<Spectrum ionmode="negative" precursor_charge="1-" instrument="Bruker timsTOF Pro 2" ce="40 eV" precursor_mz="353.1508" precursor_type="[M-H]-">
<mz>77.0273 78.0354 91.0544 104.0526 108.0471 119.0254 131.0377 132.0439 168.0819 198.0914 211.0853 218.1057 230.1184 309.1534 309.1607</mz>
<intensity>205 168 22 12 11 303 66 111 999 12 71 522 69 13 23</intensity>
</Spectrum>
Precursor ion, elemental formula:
C20H21N2O4-
What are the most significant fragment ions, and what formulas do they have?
218.1057 C12H14N2O2-; 168.0819 C12H10N-; 119.0254 C6H3N2O-
Annotate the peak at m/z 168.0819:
C12H10N-
Empirical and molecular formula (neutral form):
C20H22N2O4
In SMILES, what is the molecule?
C1CC(CN(Cc2ccccc2)C(=O)c2ccnc(C(=O)O)c2)CCO1
